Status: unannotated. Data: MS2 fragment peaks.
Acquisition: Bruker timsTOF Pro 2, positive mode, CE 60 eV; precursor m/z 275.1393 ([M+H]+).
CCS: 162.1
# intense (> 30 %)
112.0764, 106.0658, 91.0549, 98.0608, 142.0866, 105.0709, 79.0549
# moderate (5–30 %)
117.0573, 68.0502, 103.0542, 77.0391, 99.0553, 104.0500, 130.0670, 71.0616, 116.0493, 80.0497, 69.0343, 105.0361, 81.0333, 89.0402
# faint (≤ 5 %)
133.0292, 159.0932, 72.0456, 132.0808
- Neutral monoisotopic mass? 274.1317
- Ion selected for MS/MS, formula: C15H19N2O3+
- Formula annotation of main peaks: 112.0764 C6H10NO+; 106.0658 C7H8N+; 91.0549 C7H7+
- Interpret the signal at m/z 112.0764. C6H10NO+
- The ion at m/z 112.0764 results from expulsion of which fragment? C9H9NO2
- Which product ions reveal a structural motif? 91.0549 = benzyl/tropylium, 77.0391 = phenyl
- Molecular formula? C15H18N2O3
- RDBE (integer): 8
- Groups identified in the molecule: amide, lactam, benzene ring, piperazine
- Annotated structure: O=C1NCCN(C(=O)C2CCOC2)C1c1ccccc1
